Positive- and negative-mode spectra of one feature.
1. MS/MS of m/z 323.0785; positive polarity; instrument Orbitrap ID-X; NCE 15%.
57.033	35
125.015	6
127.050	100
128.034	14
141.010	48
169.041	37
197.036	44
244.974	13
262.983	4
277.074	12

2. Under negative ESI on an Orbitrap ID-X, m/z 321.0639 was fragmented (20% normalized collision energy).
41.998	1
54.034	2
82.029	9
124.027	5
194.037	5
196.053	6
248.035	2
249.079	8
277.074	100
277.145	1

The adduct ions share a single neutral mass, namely 322.0712 from 323.0785 as [M+H]+; 322.0712 from 321.0639 as [M-H]-.
1. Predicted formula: C15H15ClN2O4
2. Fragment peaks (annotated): from the [M+H]+ precursor, 197.036 C10H10ClO2+; 169.041 C9H10ClO+; 141.010 C7H6ClO+; 127.050 C5H7N2O2+; 57.033 C3H5O+
3. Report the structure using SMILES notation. CCC(NC(=O)c1ncoc1C)(C(=O)O)c1ccc(Cl)cc1
